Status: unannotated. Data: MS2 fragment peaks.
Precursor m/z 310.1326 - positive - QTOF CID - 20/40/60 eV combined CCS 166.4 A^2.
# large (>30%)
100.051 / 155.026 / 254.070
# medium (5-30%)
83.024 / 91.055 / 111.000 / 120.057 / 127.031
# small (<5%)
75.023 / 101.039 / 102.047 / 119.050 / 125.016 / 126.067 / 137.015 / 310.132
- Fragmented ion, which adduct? [M+H]+
- Can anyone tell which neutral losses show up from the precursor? C4H8 (butene) to 254.070
- What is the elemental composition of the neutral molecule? C15H20ClN3O2
- Canonical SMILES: Cc1nn(C(C)(C)C)c(=O)n1CCOc1cccc(Cl)c1
